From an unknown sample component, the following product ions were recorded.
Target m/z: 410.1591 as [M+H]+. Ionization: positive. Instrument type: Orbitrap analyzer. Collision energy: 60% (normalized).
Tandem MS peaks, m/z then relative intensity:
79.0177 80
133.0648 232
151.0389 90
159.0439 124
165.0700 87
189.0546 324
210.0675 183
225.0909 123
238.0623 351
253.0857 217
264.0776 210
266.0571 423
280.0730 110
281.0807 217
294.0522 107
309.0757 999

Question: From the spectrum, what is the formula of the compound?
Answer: C23H23NO6
Question: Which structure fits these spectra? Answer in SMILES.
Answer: COc1ccc2c(=O)c(Oc3ccc(C(=O)NCC4CCCO4)cc3)c(C)oc2c1
